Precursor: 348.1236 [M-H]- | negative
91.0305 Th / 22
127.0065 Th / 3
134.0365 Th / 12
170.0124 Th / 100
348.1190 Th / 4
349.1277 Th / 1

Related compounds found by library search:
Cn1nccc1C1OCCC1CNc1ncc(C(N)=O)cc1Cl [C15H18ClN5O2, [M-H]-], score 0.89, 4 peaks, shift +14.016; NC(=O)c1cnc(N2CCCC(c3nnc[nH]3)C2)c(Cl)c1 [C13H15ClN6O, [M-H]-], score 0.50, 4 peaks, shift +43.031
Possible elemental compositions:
C16H20ClN5O2 (+0.9 ppm), C19H18F3NO2 (+5.5 ppm), C16H25ClFNO2S (+8.7 ppm); 70 CHNOPSFCl formulas within 10 ppm
Provide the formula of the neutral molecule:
C16H20ClN5O2
Structure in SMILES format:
CCn1nccc1C1OCCC1CNc1ncc(C(N)=O)cc1Cl
Identified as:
5-chloro-6-({[(2R,3S)-2-(1-ethyl-1H-pyrazol-5-yl)oxolan-3-yl]methyl}amino)pyridine-3-carboxamide
Instrument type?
Bruker timsTOF Pro 2
Collision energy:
40 eV
CCS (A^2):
181.8
